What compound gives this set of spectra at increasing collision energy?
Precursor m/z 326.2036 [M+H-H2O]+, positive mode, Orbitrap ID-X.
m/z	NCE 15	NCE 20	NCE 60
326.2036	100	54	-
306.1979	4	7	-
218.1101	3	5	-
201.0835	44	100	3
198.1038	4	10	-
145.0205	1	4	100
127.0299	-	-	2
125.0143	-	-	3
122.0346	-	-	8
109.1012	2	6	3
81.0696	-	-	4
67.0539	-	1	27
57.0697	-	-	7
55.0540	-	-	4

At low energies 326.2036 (C17H26F2N3O+) dominates the spectrum; 145.0205 (C5H3F2N2O+) does so at high energies.
{"fragments": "201.0835 C9H11F2N2O+, 198.1038 C9H13FN3O+, 145.0205 C5H3F2N2O+, 67.0539 C5H7+", "formula": "C17H27F2N3O2", "smiles": "CC(C)Cn1ncc(C(=O)NCC2(O)CCCCCC2)c1C(F)F"}
